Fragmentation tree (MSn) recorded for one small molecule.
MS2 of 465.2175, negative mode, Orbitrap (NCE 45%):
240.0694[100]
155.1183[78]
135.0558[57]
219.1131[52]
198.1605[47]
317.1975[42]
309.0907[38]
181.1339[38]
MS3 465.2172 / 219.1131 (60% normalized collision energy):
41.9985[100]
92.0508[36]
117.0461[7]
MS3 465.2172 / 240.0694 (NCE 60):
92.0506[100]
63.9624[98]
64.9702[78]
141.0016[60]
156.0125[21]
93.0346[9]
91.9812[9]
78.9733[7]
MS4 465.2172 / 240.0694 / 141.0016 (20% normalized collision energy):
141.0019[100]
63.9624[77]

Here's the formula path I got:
C22H33N4O5S-, minus C11H19N3O2 gives C11H14NO3S-, minus C5H9NO gives C6H5O2S-
Adduct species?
[M-H]-
Composition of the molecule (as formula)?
C22H34N4O5S
Assigned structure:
CCC(C)NC(=O)CN1CCN(C(=O)c2ccc(S(=O)(=O)NCC3CCCO3)cc2)CC1
